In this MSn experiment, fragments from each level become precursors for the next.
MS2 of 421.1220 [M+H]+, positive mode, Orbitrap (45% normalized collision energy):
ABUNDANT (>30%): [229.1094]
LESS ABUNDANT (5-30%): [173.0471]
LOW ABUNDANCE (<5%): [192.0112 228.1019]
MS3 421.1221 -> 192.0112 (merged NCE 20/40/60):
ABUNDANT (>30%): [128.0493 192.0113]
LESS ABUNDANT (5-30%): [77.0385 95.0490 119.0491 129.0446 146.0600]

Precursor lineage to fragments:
C23H21N2O4S+ -(C14H15NO2)-> C9H6NO2S+
Formula	C23H20N2O4S
Name	N-(7,7-dimethyl-9-oxo-6,7,8,9-tetrahydrodibenzo[b,d]furan-2-yl)-8-quinolinesulfonamide
Smiles	CC1(C)CC(=O)c2c(oc3ccc(NS(=O)(=O)c4cccc5cccnc45)cc23)C1
